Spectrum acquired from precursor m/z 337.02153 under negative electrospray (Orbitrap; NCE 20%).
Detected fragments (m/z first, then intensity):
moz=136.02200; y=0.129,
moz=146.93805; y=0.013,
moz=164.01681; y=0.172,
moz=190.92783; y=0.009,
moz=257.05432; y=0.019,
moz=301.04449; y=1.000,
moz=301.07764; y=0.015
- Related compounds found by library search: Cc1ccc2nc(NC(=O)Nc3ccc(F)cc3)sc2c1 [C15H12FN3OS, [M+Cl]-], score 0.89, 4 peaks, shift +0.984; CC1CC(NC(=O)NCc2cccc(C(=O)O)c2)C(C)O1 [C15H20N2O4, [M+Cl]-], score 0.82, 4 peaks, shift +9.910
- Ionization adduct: [M+Cl]-
- Monoisotopic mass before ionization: 302.0525
- Suggest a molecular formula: C15H11FN2O2S
- Proposed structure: O=C(Cn1c(=O)sc2ccccc21)Nc1cccc(F)c1
